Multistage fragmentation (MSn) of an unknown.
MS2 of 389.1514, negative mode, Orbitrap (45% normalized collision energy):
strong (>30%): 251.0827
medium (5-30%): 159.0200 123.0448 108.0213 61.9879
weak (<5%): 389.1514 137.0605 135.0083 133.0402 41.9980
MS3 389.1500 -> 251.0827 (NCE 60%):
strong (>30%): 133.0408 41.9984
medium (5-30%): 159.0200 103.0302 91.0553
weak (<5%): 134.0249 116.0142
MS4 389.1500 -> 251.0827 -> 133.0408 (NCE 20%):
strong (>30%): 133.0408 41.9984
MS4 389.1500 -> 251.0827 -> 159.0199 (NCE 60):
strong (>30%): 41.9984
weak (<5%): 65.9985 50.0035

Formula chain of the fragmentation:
C23H21N2O4- -(C8H10O2)-> C15H11N2O2- -(C8H6O)-> C7H5N2O-
C23H21N2O4- -(C8H10O2)-> C15H11N2O2- -(C7H8)-> C8H3N2O2-
What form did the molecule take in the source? [M-H]-
Molecular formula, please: C23H22N2O4
Structure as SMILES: c1ccc(NC(=O)c2c(OC)cccc2OC)cc1NC(=O)c1ccccc1C
